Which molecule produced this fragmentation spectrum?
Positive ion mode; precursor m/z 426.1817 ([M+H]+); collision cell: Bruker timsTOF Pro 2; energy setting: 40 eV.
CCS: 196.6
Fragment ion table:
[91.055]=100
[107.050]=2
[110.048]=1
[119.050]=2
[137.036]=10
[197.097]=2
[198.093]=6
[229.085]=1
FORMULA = C26H23N3O3
GROUPS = amide; benzene ring
SMILES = Cn1nc(C(=O)N(Cc2ccc(OCc3ccccc3)cc2)c2ccccc2)ccc1=O
